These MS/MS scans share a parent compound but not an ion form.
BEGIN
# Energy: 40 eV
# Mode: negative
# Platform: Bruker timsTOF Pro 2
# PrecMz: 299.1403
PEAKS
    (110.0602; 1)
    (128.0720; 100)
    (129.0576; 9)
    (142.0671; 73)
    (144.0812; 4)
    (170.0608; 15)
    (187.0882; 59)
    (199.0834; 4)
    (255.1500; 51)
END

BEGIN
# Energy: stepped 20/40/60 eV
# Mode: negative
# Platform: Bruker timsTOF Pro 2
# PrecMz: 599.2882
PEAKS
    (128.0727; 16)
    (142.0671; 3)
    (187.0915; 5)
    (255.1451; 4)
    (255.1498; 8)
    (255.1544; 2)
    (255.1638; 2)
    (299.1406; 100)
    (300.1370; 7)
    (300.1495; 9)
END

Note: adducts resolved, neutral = 300.1476 from 299.1403 as [M-H]-, 300.1477 from 599.2882 as [2M-H]-.
Question: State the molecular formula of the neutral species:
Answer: C17H20N2O3
Question: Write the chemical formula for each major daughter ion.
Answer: from the [2M-H]- precursor, 299.1406 C17H19N2O3-; 255.1498 C16H19N2O-; 142.0671 C10H8N-; 128.0727 C6H10NO2-
Question: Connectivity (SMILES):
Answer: CC1(C(=O)O)CCN(C(=O)CCc2ccc3[nH]ccc3c2)C1
